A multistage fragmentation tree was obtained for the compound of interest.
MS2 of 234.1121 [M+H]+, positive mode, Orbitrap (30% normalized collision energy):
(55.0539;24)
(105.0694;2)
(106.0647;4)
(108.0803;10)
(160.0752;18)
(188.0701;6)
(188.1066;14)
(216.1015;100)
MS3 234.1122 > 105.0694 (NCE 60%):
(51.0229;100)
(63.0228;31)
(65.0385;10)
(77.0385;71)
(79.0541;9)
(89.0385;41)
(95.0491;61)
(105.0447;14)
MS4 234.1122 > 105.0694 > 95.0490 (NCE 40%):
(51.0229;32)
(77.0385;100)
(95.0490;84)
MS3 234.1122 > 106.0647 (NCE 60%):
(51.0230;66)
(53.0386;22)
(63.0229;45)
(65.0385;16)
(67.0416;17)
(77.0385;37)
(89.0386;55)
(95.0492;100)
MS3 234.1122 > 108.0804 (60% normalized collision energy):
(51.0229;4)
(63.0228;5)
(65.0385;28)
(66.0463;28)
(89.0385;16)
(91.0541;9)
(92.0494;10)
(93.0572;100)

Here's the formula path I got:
C13H16NO3+ -(C6H8O3)-> C7H8N+
C13H16NO3+ -(C6H6O3)-> C7H10N+
Write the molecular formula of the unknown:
C13H15NO3
SMILES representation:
Cc1ccc(NC(=O)C2CCC2)cc1C(=O)O
